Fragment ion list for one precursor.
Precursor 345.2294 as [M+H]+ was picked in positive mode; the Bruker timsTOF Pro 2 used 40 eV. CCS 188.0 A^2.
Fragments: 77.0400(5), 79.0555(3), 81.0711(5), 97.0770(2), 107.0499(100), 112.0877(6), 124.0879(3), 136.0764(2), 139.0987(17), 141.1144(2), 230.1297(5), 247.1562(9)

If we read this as [M+H]+, the neutral should be 345.2294 - 1.0073 = 344.2221 Da.
Elemental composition C19H28N4O2 (+2.6 ppm, RDBE 8), picked from 22 formulas within 10 ppm.
Can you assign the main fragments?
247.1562 C13H19N4O+, loss of C6H10O
230.1297 C13H16N3O+, loss of C6H13NO
139.0987 C6H11N4+, loss of C13H18O2
112.0877 C5H10N3+, loss of C14H19NO2
107.0499 C7H7O+, loss of C12H22N4O
81.0711 C6H9+, loss of C13H20N4O2
77.0400 C6H5+, loss of C13H24N4O2; phenyl
Pieces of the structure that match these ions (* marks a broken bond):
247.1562 *N(Cc1cccc(O)c1)Cc1n[nH]c(C(C)C)n1
139.0987 *N(*)Cc1n[nH]c(C(C)C)n1
112.0877 *c1n[nH]c(C(C)C)n1
107.0499 *Cc1cccc(O)c1
It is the C19H28N4O2 compound drawn as CC(C)c1nc(CN(Cc2cccc(O)c2)C2CCC(O)CC2)n[nH]1.
